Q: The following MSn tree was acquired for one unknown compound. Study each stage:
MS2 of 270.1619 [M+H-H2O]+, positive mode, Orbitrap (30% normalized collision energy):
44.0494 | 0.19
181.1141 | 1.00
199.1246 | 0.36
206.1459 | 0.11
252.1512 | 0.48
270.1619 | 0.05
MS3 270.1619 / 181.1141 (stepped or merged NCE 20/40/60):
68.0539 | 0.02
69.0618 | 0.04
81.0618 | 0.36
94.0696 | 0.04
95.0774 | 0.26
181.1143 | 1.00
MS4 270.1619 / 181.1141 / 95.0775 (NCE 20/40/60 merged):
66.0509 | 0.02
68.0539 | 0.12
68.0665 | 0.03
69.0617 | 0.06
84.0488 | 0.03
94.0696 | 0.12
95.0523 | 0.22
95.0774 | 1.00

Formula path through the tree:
C11H21BN3O4+, minus C3H7NO2 gives C8H14BN2O2+
1. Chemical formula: C11H22BN3O5
2. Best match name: Numidargistat
3. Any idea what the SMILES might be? CC(N)C(=O)N1CC(CCCB(O)O)C(N)(C(=O)O)C1
